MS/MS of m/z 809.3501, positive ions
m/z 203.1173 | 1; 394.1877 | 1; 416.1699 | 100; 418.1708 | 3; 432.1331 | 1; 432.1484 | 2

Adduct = [2M+Na]+
Formula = C21H23N5O3
Name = N-ethyl-5-[(4-methyl-1H-pyrazol-1-yl)methyl]-N-(2-oxo-1-phenylpyrrolidin-3-yl)-1,2-oxazole-3-carboxamide
Smiles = C1CC(N(CC)C(=O)c2cc(Cn3cc(C)cn3)on2)C(=O)N1c1ccccc1
Instrument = Bruker timsTOF Pro 2
Collision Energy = 40 eV
Ccs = 265.9
